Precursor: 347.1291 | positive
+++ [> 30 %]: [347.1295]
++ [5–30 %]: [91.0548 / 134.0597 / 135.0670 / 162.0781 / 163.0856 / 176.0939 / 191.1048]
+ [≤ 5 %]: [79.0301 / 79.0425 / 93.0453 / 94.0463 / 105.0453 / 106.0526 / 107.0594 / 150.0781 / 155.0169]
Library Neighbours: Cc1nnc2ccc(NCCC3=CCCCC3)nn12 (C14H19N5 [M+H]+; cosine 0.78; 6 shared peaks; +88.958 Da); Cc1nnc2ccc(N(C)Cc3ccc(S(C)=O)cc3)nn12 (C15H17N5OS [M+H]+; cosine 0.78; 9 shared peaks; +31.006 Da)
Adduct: [M+H]+
Candidate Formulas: C10H22N2O11 (-1.5 ppm), C15H18N6O2S (+1.8 ppm), C11H26N2O6S2 (-4.1 ppm); 87 CHNOPSFCl formulas within 10 ppm
Formula: C15H18N6O2S
Fragments: 162.0781 C7H8N5+, 135.0670 C6H7N4+, 91.0548 C7H7+
Smiles: Cc1ccc(S(=O)(=O)NCCNc2ccc3nc(C)nn3n2)cc1
Instrument: Bruker timsTOF Pro 2
Collision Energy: 20/40/60 eV combined
Ccs: 183.7
